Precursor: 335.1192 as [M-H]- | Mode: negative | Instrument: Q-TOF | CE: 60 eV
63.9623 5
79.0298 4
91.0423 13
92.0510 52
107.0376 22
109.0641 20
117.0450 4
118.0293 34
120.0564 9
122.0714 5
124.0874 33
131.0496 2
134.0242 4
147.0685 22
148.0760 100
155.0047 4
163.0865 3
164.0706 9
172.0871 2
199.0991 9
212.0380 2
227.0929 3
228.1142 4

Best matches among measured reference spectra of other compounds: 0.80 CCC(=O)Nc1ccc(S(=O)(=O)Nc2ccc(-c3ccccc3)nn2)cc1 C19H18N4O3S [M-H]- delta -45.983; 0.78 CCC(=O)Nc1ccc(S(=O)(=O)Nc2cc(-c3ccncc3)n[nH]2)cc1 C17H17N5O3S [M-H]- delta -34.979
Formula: C15H20N4O3S
Notes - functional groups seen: amide, sulfonamide, benzene ring, pyrazole
Can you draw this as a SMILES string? CCC(=O)Nc1ccc(S(=O)(=O)Nc2c(C)c(C)nn2C)cc1
